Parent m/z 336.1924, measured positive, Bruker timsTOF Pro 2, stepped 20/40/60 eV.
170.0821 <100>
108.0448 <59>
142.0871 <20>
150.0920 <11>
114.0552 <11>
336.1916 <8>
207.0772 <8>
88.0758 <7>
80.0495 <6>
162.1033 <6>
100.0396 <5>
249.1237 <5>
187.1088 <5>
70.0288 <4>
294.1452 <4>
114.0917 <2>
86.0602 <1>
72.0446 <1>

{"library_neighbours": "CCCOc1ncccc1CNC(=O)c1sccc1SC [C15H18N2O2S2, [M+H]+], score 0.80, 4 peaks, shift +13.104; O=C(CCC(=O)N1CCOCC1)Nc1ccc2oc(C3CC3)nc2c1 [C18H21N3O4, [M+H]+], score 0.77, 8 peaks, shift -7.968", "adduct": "[M+H]+", "candidate_formulas": "C10H25N9O2S (-0.2 ppm), C17H25N3O4 (+1.8 ppm), C16H30ClNO4 (-3.6 ppm), C15H24F3N3O2 (+9.1 ppm); 27 CHNOPSFCl formulas within 10 ppm", "formula": "C17H25N3O4", "fragments": "207.0772 C10H11N2O3+, 170.0821 C8H12NO3+, 150.0920 C9H12NO+, 142.0871 C7H12NO2+, 114.0552 C5H8NO2+, 108.0448 C6H6NO+, 88.0758 C4H10NO+, 80.0495 C5H6N+", "groups": "amide, pyridine, morpholine", "smiles": "CC(C)Oc1ccc(CNC(=O)CCC(=O)N2CCOCC2)cn1"}
